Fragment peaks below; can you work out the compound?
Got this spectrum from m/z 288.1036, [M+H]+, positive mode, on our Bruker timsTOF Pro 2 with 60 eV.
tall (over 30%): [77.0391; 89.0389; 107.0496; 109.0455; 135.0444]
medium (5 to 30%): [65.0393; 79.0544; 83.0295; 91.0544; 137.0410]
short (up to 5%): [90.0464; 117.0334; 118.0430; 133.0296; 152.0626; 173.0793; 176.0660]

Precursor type [M+H]+; M(neutral) = 288.1036 - 1.0073 = 287.0963 Da.
Formula: C16H14FNO3, +1.9 ppm, RDBE 10 (one of 35 candidates at 10 ppm).
Taking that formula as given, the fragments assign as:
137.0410 C8H6FO+, loss of C8H9NO2
135.0444 C8H7O2+, loss of C8H8FNO
109.0455 C7H6F+, loss of C9H9NO3; fluorobenzyl
107.0496 C7H7O+, loss of C9H8FNO2
89.0389 C7H5+, loss of C9H10FNO3
79.0544 C6H7+, loss of C10H8FNO3
77.0391 C6H5+, loss of C10H10FNO3; phenyl
It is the C16H14FNO3 compound drawn as Cc1ccc(C(=O)NCc2cccc(C(=O)O)c2)cc1F.
